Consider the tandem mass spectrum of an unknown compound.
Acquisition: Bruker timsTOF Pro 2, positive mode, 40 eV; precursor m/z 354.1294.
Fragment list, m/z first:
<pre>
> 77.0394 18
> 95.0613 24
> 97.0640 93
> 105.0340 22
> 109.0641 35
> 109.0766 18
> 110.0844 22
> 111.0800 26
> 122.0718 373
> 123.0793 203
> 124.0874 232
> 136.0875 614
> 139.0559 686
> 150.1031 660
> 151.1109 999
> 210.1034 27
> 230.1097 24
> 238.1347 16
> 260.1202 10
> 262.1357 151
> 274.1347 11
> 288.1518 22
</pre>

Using [M+H]+, the arithmetic 354.1294 - 1.0073 gives 353.1221 Da for M.
10 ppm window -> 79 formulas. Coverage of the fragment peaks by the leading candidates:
C13H21F2N3O4S +0.1 ppm, 100%
C16H20FN3O3S +3.3 ppm, 100%
C14H17F2N7S -3.7 ppm, 100%
Fragment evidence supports C16H20FN3O3S and C14H17F2N7S equally; accepted formula C16H20FN3O3S at +3.3 ppm with RDBE 8.
Proposed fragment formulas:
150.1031 C8H12N3+, loss of C8H9FO3S
139.0559 C8H8FO+, loss of C8H13N3O2S
136.0875 C7H10N3+, loss of C9H11FO3S
124.0874 C6H10N3+, loss of C10H11FO3S
123.0793 C8H11O+, loss of C8H10FN3O2S
122.0718 C6H8N3+, loss of C10H13FO3S
109.0641 C7H9O+, loss of C9H12FN3O2S
Matched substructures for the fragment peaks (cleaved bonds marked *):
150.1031 *Cc1nnc(C2CCC2)n1C
139.0559 *Cc1ccc(OC)c(F)c1
136.0875 *c1nnc(C2CCC2)n1C
124.0874 *c1nnc(C2CCC2)n1*
Our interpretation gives 3-cyclobutyl-5-{[(3-fluoro-4-methoxyphenyl)methanesulfonyl]methyl}-4-methyl-4H-1,2,4-triazole (C16H20FN3O3S): COc1ccc(CS(=O)(=O)Cc2nnc(C3CCC3)n2C)cc1F
